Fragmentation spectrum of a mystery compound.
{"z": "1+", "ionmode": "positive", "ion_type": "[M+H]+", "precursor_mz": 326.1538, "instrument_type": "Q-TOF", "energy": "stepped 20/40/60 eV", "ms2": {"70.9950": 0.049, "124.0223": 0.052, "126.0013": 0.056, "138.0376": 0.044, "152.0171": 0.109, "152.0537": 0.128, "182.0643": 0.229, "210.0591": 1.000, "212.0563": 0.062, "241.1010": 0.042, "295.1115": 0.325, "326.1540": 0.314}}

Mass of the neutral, [M+H]+ basis: 326.1538 - 1.0073 = 325.1465 Da
37 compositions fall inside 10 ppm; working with C15H23N3O3S (+1.6 ppm; RDBE 6).
Interpretation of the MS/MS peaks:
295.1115 C14H19N2O3S+, loss of methylamine (CH5N)
210.0591 C10H12NO2S+, loss of C5H12N2O
182.0643 C9H12NOS+, loss of C6H12N2O2
152.0537 C8H10NS+, loss of C7H14N2O3
152.0171 C7H6NOS+, loss of C8H18N2O2
126.0013 C5H4NOS+, loss of C10H20N2O2
124.0223 C6H6NS+, loss of C9H18N2O3
The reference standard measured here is N-methyl-3-{N-methyl-1-[4-methyl-2-(oxan-3-yl)-1,3-thiazol-5-yl]formamido}propanamide, C15H23N3O3S, CNC(=O)CCN(C)C(=O)c1sc(C2CCCOC2)nc1C.
